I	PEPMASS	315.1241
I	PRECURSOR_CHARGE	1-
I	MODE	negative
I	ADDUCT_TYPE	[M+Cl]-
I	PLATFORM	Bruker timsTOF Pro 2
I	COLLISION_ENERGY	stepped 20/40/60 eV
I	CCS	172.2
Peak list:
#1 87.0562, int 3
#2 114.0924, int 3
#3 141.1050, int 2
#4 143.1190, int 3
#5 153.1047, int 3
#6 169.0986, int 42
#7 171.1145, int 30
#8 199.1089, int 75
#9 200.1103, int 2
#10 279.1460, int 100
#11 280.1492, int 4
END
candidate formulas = C10H21FN4O4 (+0.1 ppm), C13H20N4O3 (+4.1 ppm), C11H22F2N4S (+4.9 ppm), C8H21ClN8O (+7.2 ppm), C8H18F2N8O (-8.8 ppm); 12 CHNOPSFCl formulas within 10 ppm
formula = C13H20N4O3
fragments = 279.1460 C13H19N4O3-; 199.1089 C9H15N2O3-; 171.1145 C8H15N2O2-; 169.0986 C8H13N2O2-; 143.1190 C7H15N2O-
smiles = C(c1ncc[nH]1)N(C)C(=O)CN1CCCCC(O)C1=O
name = 2-(3-hydroxy-2-oxoazepan-1-yl)-N-[(1H-imidazol-2-yl)methyl]-N-methylacetamide
